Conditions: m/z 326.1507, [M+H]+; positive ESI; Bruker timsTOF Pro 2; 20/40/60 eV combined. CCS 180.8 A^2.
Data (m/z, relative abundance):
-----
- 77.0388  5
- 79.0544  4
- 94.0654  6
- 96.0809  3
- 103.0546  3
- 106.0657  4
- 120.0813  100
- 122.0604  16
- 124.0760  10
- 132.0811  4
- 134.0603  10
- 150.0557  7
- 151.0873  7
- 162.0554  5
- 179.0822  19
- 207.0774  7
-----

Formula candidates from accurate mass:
C13H22F3N3OS (-0.4 ppm), C18H19N3O3 (+2.4 ppm), C10H24ClN7OS (-5.3 ppm), C18H19F4N (-6.0 ppm), C8H20ClF4N7 (+9.0 ppm); 39 CHNOPSFCl formulas within 10 ppm
Elemental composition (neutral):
C18H19N3O3
Anything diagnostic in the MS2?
77.0388 = phenyl
What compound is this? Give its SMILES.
c1cccc2c1CCN2C(=O)CNC(=O)c1noc2c1CCCC2
Identity:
N-[2-(2,3-dihydro-1H-indol-1-yl)-2-oxoethyl]-4,5,6,7-tetrahydro-1,2-benzoxazole-3-carboxamide
